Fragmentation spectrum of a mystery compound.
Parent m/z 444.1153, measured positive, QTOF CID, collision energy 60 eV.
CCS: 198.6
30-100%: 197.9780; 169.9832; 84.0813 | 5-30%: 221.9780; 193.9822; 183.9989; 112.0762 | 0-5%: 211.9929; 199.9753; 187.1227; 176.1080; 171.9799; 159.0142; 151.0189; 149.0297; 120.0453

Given [M+H]+, one obtains M = 444.1153 - 1.0073 = 443.1080 Da.
Of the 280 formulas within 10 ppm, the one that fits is C22H22ClN3O3S (+2.2 ppm, RDBE 13).
Here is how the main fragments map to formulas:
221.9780 C10H5ClNOS+, loss of C12H18N2O2
197.9780 C8H5ClNOS+, loss of C14H18N2O2
169.9832 C7H5ClNS+, loss of C15H18N2O3
112.0762 C6H10NO+, loss of C16H13ClN2O2S
84.0813 C5H10N+, loss of C17H13ClN2O3S; tetrahydropyridinium (piperidine type)
Structure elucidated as O=C(Nc1ccccc1)C1CCCN(C(=O)CC2Sc3ccc(Cl)cc3NC2=O)C1; its formula is C22H22ClN3O3S.
